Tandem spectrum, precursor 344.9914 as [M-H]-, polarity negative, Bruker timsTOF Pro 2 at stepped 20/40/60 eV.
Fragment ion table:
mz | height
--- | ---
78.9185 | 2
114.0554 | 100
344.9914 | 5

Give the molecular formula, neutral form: C12H15BrN2O3S
Canonical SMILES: O=C(NCCc1sccc1Br)NC1CC(C(=O)O)C1
